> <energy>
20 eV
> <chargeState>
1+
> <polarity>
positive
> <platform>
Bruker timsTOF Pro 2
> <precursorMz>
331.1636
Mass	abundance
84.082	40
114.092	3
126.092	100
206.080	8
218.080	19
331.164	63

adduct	[M+H]+
formula	C16H21F3N2O2
groups	amide; aniline nitrogen; benzene ring; piperidine; trifluoromethyl
smiles	CC(=O)N1CCC(Nc2cccc(OCC(F)(F)F)c2C)CC1
